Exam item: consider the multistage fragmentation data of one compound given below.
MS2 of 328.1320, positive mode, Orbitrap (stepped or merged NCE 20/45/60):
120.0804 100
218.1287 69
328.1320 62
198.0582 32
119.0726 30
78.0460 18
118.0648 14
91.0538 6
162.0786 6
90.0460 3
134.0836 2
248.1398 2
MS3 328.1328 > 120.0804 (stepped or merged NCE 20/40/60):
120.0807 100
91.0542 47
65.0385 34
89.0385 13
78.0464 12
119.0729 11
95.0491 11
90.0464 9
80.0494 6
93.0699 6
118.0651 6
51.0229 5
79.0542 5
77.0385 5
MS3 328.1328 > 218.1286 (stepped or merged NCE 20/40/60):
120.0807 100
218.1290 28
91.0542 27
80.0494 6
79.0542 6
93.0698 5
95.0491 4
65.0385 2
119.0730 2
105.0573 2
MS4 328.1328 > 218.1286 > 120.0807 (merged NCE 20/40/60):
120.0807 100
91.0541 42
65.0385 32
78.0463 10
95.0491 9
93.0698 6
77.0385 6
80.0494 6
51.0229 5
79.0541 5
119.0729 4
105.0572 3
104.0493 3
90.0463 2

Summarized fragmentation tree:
C14H22N3O4S+ -(C6H12N2O4S)-> C8H10N+
C14H22N3O4S+ -(C2H6O3S)-> C12H16N3O+ -(C4H6N2O)-> C8H10N+
ADDUCT	[M+H]+
FORMULA	C14H21N3O4S
SMILES	C1OCC1(C)NC(=O)NCc1cccc(N(C)S(C)(=O)=O)c1
